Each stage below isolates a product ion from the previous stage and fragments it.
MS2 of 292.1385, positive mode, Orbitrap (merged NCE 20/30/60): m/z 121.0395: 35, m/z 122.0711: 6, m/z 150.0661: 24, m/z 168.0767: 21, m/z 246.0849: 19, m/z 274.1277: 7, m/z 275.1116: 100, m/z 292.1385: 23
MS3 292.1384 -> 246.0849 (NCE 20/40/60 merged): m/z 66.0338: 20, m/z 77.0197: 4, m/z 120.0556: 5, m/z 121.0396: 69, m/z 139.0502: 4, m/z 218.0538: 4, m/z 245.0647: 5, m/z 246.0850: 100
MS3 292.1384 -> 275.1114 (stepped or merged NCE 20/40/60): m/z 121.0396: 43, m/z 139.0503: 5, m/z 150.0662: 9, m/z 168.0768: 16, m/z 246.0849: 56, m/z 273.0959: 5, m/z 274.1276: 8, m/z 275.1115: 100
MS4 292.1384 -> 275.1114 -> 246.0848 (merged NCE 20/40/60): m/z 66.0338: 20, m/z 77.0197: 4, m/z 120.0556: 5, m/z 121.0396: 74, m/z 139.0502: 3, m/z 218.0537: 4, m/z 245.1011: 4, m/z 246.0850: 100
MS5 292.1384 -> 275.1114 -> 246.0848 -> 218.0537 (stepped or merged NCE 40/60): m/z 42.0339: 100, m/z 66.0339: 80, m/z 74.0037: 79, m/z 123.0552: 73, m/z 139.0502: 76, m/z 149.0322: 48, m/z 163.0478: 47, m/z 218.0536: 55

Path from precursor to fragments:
C11H17F3N5O+ -(CH6N2)-> C10H11F3N3O+
C11H17F3N5O+ -(H3N)-> C11H14F3N4O+ -(CH3N)-> C10H11F3N3O+ -(C2H4)-> C8H7F3N3O+
1. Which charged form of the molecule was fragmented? [M+H]+
2. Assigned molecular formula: C11H16F3N5O
3. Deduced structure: NCCC(NC(=O)c1n[nH]c2c1CNCC2)C(F)(F)F
